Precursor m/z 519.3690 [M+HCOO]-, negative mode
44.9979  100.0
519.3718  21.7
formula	C30H50O4
rdbe	6
class	Lipids and lipid-like molecules / Steroids and steroid derivatives
np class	Terpenoids > Triterpenoids
name	Bryodulcosigenin
smiles	CC(CCC(O)C(C)(C)O)C1CCC2(C)C3CC=C4C(CCC(O)C4(C)C)C3(C)C(=O)CC12C
instrument	Orbitrap ID-X
collision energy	NCE 15%
